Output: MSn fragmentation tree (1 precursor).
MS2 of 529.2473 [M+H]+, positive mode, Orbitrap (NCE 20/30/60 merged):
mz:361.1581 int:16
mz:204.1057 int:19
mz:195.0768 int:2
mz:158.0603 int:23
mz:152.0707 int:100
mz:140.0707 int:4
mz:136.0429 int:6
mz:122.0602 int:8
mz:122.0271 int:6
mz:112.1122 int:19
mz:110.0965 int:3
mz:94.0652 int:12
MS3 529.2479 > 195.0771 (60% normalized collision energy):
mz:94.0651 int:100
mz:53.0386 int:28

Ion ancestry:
C27H37N4O5S+ -(C18H26N2O2S)-> C9H11N2O3+
formula	C27H36N4O5S
class	Organoheterocyclic compounds > Indoles and derivatives > Indolecarboxylic acids and derivatives
smiles	CCS(=O)(=O)N1CCC(C(C)n2c(C)c(C(=O)NCc3c(OC)cc(C)[nH]c3=O)c3ccccc32)CC1
